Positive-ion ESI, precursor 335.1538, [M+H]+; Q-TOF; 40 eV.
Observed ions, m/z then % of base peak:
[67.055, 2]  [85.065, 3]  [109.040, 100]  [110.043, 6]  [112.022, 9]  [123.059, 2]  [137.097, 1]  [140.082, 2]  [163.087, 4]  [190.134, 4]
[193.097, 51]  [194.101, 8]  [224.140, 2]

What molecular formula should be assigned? C16H22N4O2S. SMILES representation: Cc1c(C(=O)N(C)CCc2nccs2)cnn1C1CCOCC1.
